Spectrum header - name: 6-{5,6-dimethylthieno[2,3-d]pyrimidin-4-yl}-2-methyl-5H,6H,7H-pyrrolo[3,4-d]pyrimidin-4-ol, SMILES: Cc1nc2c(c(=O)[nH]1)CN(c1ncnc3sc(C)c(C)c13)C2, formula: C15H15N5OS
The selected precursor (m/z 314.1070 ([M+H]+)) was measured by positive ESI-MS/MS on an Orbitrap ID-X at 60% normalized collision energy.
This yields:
66.0337:0.321
83.0603:0.167 C4H7N2+
107.0604:1.000 C6H7N2+
124.0870:0.230 C6H10N3+
152.0819:0.205 C7H10N3O+
163.0327:0.660 C8H7N2S+
165.0484:0.196 C8H9N2S+
180.0594:0.218 C8H10N3S+
190.0436:0.295 C9H8N3S+
201.0486:0.160
218.0752:0.212
228.0596:0.600
